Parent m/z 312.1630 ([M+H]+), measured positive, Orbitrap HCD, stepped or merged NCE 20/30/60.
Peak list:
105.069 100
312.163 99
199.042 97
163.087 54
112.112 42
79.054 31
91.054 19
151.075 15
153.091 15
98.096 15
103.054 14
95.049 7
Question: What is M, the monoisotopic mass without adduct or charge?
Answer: 311.1555
Question: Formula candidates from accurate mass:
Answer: C14H19F2N5O (-0.1 ppm), C16H25NO3S (+0.7 ppm), C9H25N7OS2 (-1.5 ppm), C16H23ClFN3 (-2.3 ppm), C11H26ClN5OS (+3.4 ppm); 12 CHNOPSFCl formulas within 5 ppm
Question: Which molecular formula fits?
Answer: C16H25NO3S
Question: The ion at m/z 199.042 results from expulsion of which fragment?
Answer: C7H15N
Question: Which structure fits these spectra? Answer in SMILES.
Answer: COc1c(C)cc(S(=O)(=O)N2CC(C)CC(C)C2)cc1C
Question: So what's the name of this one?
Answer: 1-[(4-methoxy-3,5-dimethylphenyl)sulfonyl]-3,5-dimethylpiperidine
